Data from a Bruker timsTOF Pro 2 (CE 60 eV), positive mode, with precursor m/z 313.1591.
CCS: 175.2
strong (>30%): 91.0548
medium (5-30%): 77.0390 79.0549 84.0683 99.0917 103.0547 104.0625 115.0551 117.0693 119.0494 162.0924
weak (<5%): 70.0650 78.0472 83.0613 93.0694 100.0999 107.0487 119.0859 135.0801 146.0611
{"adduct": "[M+H]+", "neutral_mass": "312.1508", "precursor_ion": "C15H25N2O3S+", "fragments": "117.0693 C9H9+, 103.0547 C8H7+, 91.0548 C7H7+, 79.0549 C6H7+, 77.0390 C6H5+", "diagnostic_ions": "91.0548 = benzyl/tropylium, 77.0390 = phenyl", "formula": "C15H24N2O3S", "rdbe": "5", "groups": "methoxy, tertiary amine, sulfonamide, benzene ring, piperazine", "smiles": "c1(OC)ccc(C(C)C)cc1S(=O)(=O)N1CCN(C)CC1"}
